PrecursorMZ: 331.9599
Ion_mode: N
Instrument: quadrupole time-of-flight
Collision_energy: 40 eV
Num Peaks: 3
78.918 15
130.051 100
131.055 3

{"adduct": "[M-H]-", "formula": "C11H12BrNO4S", "fragments": "130.051 C5H8NO3-; 78.918 Br-", "diagnostic_ions": "78.918 = bromide", "smiles": "O=C(O)C1CN(C(=O)Cc2ccc(Br)s2)CCO1"}
